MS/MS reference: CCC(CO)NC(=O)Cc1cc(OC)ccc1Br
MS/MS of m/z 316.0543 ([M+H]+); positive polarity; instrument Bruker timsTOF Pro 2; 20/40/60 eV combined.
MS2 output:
strong, above 30% of base peak | 198.976 [C8H8BrO+]
medium, 5-30% | 90.092 [C4H12NO+]; 316.055 [C13H19BrNO3+]; 168.965 [C7H6Br+]; 120.058 [C8H8O+]; 91.055 [C7H7+]; 90.047 [C7H6+]; 89.040 [C7H5+]
weak, below 5% | 105.035 [C7H5O+]; 298.044 [C13H17BrNO2+]; 77.040 [C6H5+]
Ion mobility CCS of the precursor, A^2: 160.8
